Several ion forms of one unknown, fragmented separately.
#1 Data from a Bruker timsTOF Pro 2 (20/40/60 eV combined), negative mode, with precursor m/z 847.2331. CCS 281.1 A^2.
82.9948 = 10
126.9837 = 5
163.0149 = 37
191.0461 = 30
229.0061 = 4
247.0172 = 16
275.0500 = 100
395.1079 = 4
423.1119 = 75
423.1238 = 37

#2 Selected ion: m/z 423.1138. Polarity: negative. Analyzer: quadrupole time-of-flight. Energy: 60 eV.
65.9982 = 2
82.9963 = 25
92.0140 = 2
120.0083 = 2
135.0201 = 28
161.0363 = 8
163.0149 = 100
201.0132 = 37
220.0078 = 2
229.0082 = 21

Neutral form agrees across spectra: 424.1202 from 847.2331 as [2M-H]-; 424.1211 from 423.1138 as [M-H]-.
Question: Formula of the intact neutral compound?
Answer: C21H20N4O4S
Question: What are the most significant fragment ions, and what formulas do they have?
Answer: from the [M-H]- precursor, 229.0082 C11H5N2O2S-; 201.0132 C10H5N2OS-; 161.0363 C8H5N2O2-; 82.9963 C4H3S-
Question: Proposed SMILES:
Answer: c1c(NC(=O)c2cccs2)c(NC(=O)CCC2(CCC#C)N=N2)cc2c1OCCO2
